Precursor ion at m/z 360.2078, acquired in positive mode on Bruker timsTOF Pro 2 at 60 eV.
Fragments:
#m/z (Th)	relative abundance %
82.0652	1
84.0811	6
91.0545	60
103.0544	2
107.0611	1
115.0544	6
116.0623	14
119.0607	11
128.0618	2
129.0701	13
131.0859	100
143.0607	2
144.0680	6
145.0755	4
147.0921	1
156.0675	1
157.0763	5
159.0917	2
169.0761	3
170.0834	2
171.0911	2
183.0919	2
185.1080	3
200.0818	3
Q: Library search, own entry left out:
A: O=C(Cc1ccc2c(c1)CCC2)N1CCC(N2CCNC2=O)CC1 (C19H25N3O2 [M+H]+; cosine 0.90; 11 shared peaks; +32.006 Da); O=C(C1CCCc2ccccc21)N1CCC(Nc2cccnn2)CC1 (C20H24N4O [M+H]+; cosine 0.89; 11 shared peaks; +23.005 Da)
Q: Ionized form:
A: [M+H]+
Q: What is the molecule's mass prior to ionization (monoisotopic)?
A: 359.1998
Q: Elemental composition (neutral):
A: C23H25N3O
Q: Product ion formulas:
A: 131.0859 C10H11+; 129.0701 C10H9+; 119.0607 C7H7N2+; 116.0623 C9H8+; 91.0545 C7H7+
Q: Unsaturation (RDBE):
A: 13
Q: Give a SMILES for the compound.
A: O=C(C1CCCc2ccccc21)N1CCC(c2c[nH]c3ncccc23)CC1
